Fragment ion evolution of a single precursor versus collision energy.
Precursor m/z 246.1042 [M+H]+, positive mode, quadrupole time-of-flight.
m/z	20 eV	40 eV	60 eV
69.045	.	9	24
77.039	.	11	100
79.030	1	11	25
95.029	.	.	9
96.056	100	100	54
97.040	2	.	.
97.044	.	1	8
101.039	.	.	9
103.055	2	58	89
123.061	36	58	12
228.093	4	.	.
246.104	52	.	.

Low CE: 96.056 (C4H6N3+) most intense. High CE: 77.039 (C6H5+) most intense.
What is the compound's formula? C13H12FN3O. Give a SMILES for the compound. CC(C(=O)Nc1cnccn1)c1cccc(F)c1.
